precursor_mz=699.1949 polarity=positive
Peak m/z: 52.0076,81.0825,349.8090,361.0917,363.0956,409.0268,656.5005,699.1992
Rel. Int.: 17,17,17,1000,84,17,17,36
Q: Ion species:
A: [2M+Na]+
Q: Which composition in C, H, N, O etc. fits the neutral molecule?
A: C17H14N4O4
Q: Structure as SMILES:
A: c1(NC(=O)c2cccnc2O)n[nH]c(C)c1-c1ccc2c(c1)OCO2
Q: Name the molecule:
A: N-[4-(1,3-dioxaindan-5-yl)-5-methyl-1H-pyrazol-3-yl]-2-hydroxypyridine-3-carboxamide
Q: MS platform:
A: Bruker timsTOF Pro 2
Q: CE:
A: 20 eV
Q: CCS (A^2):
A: 275.2
